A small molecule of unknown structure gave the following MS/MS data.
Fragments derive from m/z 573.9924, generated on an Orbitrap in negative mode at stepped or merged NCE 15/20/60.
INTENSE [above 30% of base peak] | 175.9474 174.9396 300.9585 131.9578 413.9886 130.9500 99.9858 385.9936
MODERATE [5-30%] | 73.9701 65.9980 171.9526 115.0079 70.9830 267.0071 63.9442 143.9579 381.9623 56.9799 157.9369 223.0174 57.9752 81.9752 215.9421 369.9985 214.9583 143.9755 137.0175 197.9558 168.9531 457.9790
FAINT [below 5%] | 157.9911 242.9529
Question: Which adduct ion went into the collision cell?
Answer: [M-H]-
Question: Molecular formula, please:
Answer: C17H17N7O8S4
Question: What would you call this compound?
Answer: cefotetan
Question: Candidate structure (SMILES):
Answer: COC1(NC(=O)C2SC(=C(C(N)=O)C(=O)O)S2)C(=O)N2C(C(=O)O)=C(CSc3nnnn3C)CSC21
